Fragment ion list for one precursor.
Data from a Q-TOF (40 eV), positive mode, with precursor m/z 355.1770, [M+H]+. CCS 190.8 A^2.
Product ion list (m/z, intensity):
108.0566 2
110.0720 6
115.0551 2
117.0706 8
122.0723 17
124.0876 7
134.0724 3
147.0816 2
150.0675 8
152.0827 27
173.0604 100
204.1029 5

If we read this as [M+H]+, the neutral should be 355.1770 - 1.0073 = 354.1697 Da.
My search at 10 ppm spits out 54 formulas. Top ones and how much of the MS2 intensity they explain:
C12H22N10OS -0.4 ppm, 100%
C19H22N4O3 +1.5 ppm, 100%
C16H23FN4O4 -1.7 ppm, 100%
Fragment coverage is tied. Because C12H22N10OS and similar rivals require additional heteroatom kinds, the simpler C19H22N4O3 is chosen (+1.5 ppm; RDBE 11).
Fragment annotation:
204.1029 C12H14NO2+, loss of C7H9N3O
173.0604 C11H9O2+, loss of C8H14N4O
152.0827 C7H10N3O+, loss of C12H13NO2
150.0675 C7H8N3O+, loss of C12H15NO2
124.0876 C6H10N3+, loss of C13H13NO3
122.0723 C6H8N3+, loss of C13H15NO3
117.0706 C9H9+, loss of C10H14N4O3
110.0720 C5H8N3+, loss of C14H15NO3
Portions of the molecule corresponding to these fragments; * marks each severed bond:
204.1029 *N(C)C(=O)c1cc2cc(C)c(C)cc2o1
173.0604 *C(=O)c1cc2cc(C)c(C)cc2o1
152.0827 *CC1OCCC1c1ncn[nH]1
150.0675 *CC1OCCC1c1ncn[nH]1
Solution: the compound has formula C19H22N4O3 and SMILES Cc1cc2cc(C(=O)N(C)CC3OCCC3c3ncn[nH]3)oc2cc1C.
